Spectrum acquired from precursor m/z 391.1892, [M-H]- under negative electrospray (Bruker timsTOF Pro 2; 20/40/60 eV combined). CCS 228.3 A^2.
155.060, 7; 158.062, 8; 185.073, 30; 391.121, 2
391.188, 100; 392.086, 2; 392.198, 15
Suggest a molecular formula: C21H24N6O2. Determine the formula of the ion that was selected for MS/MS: C21H23N6O2-. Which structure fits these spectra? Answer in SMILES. O=C(c1cccc2[nH]ccc12)N1CCN(c2cc(N3CCOCC3)ncn2)CC1.
